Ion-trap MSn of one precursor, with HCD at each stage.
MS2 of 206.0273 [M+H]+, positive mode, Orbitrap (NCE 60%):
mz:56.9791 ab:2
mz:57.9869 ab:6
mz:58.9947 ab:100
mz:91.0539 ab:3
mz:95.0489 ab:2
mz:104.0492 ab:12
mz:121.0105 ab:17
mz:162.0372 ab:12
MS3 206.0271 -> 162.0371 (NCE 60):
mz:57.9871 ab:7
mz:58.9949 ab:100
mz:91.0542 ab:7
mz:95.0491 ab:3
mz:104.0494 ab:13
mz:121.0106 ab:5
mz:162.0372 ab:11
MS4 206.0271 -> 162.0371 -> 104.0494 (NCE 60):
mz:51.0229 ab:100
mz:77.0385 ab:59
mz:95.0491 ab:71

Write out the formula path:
C10H8NO2S+ -(CO2)-> C9H8NS+ -(C2H2S)-> C7H6N+
Suggest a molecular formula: C10H7NO2S
Inferred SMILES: O=C(O)c1cnc(-c2ccccc2)s1
